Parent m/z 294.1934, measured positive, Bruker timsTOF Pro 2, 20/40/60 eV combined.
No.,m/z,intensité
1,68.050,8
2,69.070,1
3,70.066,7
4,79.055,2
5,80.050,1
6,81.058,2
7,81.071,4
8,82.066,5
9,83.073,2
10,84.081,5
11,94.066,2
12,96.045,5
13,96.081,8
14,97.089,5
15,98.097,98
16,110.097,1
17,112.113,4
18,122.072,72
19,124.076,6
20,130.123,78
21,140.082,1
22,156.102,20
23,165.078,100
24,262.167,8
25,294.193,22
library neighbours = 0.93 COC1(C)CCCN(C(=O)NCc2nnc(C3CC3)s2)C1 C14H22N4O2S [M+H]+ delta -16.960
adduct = [M+H]+
formula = C14H23N5O2
precursor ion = C14H24N5O2+
groups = methoxy, urea, piperidine
smiles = COC1(C)CCCN(C(=O)NCc2nc(C3CC3)n[nH]2)C1
